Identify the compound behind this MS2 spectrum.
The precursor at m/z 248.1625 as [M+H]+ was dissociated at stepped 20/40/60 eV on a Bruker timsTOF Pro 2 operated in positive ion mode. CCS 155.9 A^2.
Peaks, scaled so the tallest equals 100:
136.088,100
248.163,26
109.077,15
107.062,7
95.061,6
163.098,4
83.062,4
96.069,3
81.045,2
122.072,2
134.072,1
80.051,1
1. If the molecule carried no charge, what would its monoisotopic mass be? 247.1545
2. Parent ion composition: C11H18N7+
3. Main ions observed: 136.088 C7H10N3+; 109.077 C6H9N2+; 107.062 C6H7N2+
4. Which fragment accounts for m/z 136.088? C7H10N3+
5. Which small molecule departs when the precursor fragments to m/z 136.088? C4H8N4
6. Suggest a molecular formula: C11H17N7
7. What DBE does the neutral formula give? 7
8. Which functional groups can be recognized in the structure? tertiary amine; imidazole
9. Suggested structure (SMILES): CCCn1nnnc1CN1CCn2ccnc2C1
10. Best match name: 5-({5H,6H,7H,8H-imidazo[1,2-a]pyrazin-7-yl}methyl)-1-propyl-1H-1,2,3,4-tetrazole
